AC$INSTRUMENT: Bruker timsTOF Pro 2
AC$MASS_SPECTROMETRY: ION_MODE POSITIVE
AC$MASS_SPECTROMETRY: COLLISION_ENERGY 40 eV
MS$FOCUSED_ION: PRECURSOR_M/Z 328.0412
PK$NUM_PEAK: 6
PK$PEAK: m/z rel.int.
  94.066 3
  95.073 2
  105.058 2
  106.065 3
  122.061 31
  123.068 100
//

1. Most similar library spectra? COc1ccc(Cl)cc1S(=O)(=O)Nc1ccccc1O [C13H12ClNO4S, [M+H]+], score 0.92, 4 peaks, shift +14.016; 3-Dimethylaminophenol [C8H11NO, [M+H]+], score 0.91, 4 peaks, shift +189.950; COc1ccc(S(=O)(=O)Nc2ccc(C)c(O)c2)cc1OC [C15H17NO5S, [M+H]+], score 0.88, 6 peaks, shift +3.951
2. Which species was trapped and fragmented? [M+H]+
3. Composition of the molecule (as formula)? C14H14ClNO4S
4. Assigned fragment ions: 123.068 C7H9NO+; 122.061 C7H8NO+; 106.065 C7H8N+
5. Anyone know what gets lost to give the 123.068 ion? C7H6ClO3S
6. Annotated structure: COc1ccc(S(=O)(=O)Nc2ccc(C)c(O)c2)cc1Cl
